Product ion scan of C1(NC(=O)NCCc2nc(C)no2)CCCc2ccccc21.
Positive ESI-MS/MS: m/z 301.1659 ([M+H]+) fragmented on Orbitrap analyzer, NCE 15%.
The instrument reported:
productMz <- c(99.055, 128.082, 131.086, 154.061, 171.088)
i <- c(0.03, 0.27, 1.00, 0.41, 0.83)
label <- c("C4H7N2O+", "C5H10N3O+", "C10H11+", "C6H8N3O2+", "C6H11N4O2+")
